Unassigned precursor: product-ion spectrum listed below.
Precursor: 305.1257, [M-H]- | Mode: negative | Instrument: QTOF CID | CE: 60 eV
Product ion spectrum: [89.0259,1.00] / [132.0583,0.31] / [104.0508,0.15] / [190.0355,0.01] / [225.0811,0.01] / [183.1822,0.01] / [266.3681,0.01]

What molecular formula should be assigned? C14H18N4O4
Predicted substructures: carboxylic acid; amide; methoxy; benzene ring
Structure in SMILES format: COCC(C)(CC(=O)O)NC(=O)c1ccc2c(c1)nnn2C
